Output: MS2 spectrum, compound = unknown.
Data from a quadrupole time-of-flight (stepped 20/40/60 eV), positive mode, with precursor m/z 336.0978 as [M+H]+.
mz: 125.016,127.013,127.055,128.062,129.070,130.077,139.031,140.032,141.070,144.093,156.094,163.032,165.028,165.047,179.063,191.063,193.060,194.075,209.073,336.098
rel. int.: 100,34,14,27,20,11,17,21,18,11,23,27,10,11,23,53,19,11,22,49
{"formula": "C15H17ClF3NO2", "smiles": "O=C(CC(F)(F)F)NCC1(c2ccccc2Cl)CCOCC1"}
